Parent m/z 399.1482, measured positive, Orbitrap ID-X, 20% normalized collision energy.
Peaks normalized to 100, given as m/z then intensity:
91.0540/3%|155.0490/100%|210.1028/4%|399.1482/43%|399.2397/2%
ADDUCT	[M+H]+
NEUTRAL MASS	398.1413
FORMULA	C20H22N4O3S
SMILES	O=S(=O)(c1cn(C)cn1)N1CCCN(C(=O)c2cccc3ccccc23)CC1
